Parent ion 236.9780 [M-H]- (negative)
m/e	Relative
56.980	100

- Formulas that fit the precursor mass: C11H7ClO2S (-1.1 ppm), C5H6ClF3O5 (-1.3 ppm), C7H5F3N2S2 (+2.7 ppm); 12 CHNOPSFCl formulas within 5 ppm
- Which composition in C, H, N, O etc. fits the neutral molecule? C11H7ClO2S
- Which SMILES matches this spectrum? O=C(O)c1ccc(-c2ccc(Cl)cc2)s1
- Instrument: Orbitrap ID-X
- Collision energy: NCE 60
